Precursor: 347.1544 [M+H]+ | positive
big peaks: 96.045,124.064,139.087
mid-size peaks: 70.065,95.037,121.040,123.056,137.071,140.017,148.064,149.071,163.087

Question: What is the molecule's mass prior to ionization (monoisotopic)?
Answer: 346.1463
Question: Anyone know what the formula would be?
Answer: C17H22N4O2S
Question: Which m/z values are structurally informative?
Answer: 70.065 = pyrrolinium (proline/pyrrolidine immonium)
Question: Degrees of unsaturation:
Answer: 9
Question: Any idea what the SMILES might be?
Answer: c1(OC2CCN(C(=O)Nc3cscc3C)C2)cccnc1N(C)C
Question: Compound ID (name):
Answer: 3-{[2-(dimethylamino)pyridin-3-yl]oxy}-N-(4-methylthiophen-3-yl)pyrrolidine-1-carboxamide
Question: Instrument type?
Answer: Bruker timsTOF Pro 2
Question: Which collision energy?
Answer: 60 eV
Question: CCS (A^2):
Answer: 176.1
